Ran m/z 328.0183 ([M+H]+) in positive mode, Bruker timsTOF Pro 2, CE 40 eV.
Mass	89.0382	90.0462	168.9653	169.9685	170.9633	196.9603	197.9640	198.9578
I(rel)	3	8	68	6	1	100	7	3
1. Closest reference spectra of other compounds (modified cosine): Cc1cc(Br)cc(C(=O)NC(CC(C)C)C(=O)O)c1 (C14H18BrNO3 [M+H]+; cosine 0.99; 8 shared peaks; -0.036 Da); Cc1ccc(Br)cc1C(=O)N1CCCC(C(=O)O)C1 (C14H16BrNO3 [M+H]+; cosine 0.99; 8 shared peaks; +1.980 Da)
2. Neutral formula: C13H14BrNO4
3. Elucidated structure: c1(C)ccc(Br)cc1C(=O)N1CCOC(C(=O)O)C1
